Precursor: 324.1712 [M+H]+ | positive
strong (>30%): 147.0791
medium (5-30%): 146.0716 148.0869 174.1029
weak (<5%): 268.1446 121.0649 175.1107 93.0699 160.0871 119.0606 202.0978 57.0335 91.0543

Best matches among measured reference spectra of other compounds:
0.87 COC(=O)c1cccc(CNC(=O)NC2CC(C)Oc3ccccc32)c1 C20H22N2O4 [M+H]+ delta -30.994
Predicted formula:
C19H21N3O2
Peak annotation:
148.0869 C8H10N3+; 147.0791 C8H9N3+; 146.0716 C8H8N3+
Give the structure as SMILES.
CCC(=O)N=c1n(C)c2ccccc2n1CCOc1ccccc1
MS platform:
Orbitrap ID-X
Which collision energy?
NCE 60
